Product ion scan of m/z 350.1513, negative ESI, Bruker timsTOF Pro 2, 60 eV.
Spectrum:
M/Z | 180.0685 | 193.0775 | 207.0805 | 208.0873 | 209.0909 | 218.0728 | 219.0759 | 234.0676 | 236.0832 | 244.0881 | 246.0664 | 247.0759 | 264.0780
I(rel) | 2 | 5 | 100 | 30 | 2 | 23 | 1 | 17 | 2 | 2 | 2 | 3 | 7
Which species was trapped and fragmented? [M-H]-. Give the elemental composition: C20H21N3O3. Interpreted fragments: 264.0780 C15H10N3O2-; 234.0676 C14H8N3O-; 218.0728 C14H8N3-; 193.0775 C13H9N2-. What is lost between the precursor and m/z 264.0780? C5H10O. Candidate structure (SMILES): c12ccc(NC(=O)C(OC)C3CCOC3)cc1nc(-c1ccccc1)[nH]2.
